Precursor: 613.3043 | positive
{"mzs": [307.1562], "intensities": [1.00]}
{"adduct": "[2M+H]+", "neutral_mass": "306.1481", "formula": "C18H18N4O", "rdbe": "12", "instrument": "Bruker timsTOF Pro 2", "collision_energy": "40 eV", "ccs": "244.4"}
